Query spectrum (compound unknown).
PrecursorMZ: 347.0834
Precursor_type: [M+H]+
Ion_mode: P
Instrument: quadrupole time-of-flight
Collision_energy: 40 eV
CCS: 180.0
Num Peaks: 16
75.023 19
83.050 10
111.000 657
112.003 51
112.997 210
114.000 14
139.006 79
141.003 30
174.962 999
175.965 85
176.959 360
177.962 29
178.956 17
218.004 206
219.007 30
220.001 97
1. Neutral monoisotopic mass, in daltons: 346.0754
2. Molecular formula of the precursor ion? C14H20ClN2O4S+
3. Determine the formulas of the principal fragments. 218.004 C8H9ClNO2S+; 174.962 C6H4ClO2S+; 111.000 C6H4Cl+
4. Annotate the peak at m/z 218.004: C8H9ClNO2S+
5. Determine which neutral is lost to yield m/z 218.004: C6H11NO2
6. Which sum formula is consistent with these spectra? C14H19ClN2O4S
7. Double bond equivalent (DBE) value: 6
8. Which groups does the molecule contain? amide, sulfonamide, benzene ring, aryl chloride
9. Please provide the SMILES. C(NC(=O)CN(C)S(=O)(=O)c1ccc(Cl)cc1)C1CCOC1
10. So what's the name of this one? 2-(N-methyl-4-chlorobenzenesulfonamido)-N-[(oxolan-3-yl)methyl]acetamide
